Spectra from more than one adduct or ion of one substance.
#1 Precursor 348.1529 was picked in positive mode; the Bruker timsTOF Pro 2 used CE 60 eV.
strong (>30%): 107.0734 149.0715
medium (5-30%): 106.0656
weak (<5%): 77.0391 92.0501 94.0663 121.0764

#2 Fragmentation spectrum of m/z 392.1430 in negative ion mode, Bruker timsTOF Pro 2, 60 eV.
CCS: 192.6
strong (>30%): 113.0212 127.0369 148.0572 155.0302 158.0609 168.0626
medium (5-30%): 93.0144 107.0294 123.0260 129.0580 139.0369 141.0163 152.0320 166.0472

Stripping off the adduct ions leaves 347.1456 from 348.1529 as [M+H]+; 347.1448 from 392.1430 as [M+HCOO]-.
1. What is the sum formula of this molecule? C18H19F2N3O2
2. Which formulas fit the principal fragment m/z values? from the [M+H]+ precursor, 149.0715 C8H9N2O+, 107.0734 C7H9N+, 106.0656 C7H8N+
3. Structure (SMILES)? Cc1ccc(CNC(=O)N2CCOC(c3ccc(F)c(F)c3)C2)cn1
